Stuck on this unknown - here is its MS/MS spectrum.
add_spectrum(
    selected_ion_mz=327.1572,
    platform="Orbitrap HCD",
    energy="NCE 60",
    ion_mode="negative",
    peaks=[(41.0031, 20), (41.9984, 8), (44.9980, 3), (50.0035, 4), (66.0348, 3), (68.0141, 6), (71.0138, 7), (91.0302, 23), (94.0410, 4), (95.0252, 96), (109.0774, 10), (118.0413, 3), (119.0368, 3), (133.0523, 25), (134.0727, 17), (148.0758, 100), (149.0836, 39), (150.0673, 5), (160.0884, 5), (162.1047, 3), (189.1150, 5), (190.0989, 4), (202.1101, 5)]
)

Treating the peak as [M-H]- leaves a neutral of 327.1572 + 1.0073 = 328.1645 Da.
Candidate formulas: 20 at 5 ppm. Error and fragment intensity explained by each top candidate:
C16H20N6O2 -0.9 ppm, 100%
C11H21ClN10 +1.7 ppm, 88%
C13H21FN6O3 -4.4 ppm, 100%
Tied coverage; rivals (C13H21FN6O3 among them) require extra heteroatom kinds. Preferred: C16H20N6O2, -0.9 ppm, RDBE 10.
Working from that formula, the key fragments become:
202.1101 C10H12N5-, loss of C6H7NO2
134.0727 C7H8N3-, loss of C9H11N3O2
109.0774 C6H9N2-, loss of C10H10N4O2
95.0252 C4H3N2O-, loss of C12H16N4O
68.0141 C3H2NO-, loss of C13H17N5O
41.9984 CNO-, loss of C15H19N5O; cyanate
41.0031 C2HO-, loss of C14H18N6O
Rough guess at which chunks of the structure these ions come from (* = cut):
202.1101 *Nc1cc(C(C)C)nn1-c1ncccn1
109.0774 *c1cc(C(C)C)nn1*
95.0252 *NC(=O)C1CN(*)C1
The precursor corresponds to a C16H20N6O2 species with structure CC(=O)N1CC(C(=O)Nc2cc(C(C)C)nn2-c2ncccn2)C1.
